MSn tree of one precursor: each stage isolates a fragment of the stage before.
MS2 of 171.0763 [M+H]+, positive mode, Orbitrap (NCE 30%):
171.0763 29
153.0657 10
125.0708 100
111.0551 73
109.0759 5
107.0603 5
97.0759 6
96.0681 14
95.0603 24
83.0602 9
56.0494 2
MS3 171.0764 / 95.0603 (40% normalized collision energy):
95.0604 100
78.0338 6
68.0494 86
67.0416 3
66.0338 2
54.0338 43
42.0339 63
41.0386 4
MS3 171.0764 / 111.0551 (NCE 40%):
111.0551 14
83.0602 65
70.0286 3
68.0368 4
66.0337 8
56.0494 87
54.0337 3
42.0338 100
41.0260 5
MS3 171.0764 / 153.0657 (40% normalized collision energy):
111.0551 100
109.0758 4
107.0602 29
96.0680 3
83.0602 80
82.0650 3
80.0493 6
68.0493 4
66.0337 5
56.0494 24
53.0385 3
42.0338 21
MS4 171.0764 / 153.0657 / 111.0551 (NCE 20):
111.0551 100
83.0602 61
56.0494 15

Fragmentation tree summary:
C7H11N2O3+, minus C2H4O3 gives C5H7N2+
C7H11N2O3+, minus C2H4O2 gives C5H7N2O+
C7H11N2O3+, minus H2O gives C7H9N2O2+, minus C2H2O gives C5H7N2O+
Q: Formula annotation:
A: C7H10N2O3
Q: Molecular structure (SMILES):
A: Cn1cc(CC(O)C(=O)O)cn1
